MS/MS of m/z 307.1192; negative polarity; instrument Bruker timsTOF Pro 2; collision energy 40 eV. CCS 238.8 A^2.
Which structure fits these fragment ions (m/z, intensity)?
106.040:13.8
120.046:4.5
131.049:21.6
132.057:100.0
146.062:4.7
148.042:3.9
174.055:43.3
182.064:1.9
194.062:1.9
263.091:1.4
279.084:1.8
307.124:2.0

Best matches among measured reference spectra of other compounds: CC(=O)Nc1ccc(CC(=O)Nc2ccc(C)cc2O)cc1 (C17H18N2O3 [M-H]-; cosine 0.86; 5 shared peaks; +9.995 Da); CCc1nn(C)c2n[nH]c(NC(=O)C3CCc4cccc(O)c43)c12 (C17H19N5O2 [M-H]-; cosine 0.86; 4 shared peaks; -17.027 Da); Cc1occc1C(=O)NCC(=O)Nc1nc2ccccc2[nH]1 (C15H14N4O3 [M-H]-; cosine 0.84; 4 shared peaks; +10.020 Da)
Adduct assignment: [M-H]-
From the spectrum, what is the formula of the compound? C17H16N4O2
Identify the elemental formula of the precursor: C17H15N4O2-
For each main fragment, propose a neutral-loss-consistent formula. 174.055 C10H8NO2-, 146.062 C9H8NO-, 132.057 C7H6N3-, 131.049 C9H7O-, 120.046 C7H6NO-
Detected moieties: amide; phenol; benzene ring; pyridine; pyrazole
Structure, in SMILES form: Cc1[nH]nc2ncc(C(=O)N3CCCc4cccc(O)c43)cc12
What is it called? 1-{3-methyl-2H-pyrazolo[3,4-b]pyridine-5-carbonyl}-1,2,3,4-tetrahydroquinolin-8-ol
